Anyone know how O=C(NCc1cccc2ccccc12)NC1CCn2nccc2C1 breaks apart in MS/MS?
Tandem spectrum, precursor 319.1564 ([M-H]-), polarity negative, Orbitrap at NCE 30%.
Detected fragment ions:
large (30-100%) at m/z 41.998 156.081 199.087.
